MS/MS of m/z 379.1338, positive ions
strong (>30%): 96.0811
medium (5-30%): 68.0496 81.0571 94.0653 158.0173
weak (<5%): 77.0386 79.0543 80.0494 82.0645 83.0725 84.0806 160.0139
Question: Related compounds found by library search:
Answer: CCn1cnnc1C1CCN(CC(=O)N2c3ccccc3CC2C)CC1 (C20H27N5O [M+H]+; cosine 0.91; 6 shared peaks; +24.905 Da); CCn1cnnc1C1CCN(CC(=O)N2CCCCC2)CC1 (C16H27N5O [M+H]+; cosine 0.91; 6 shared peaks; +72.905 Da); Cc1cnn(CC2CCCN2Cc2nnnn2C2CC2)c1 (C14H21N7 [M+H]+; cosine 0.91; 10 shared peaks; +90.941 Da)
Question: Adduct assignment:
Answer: [M+H]+
Question: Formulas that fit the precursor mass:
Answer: C18H20ClFN4O2 (+1.7 ppm), C24H20F2S (+3.0 ppm), C11H19FN8O4S (+8.3 ppm), C16H14N10O2 (-9.5 ppm); 131 CHNOPSFCl formulas within 10 ppm
Question: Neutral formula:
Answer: C18H20ClFN4O2
Question: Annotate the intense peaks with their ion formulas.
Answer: 158.0173 C7H6ClFN+, 96.0811 C6H10N+, 94.0653 C6H8N+, 80.0494 C5H6N+, 68.0496 C4H6N+
Question: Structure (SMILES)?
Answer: O=C(CN1CCCCC1c1noc(C2CC2)n1)Nc1cc(Cl)ccc1F
Question: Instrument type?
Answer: Bruker timsTOF Pro 2
Question: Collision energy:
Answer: 60 eV
Question: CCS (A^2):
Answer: 188.2
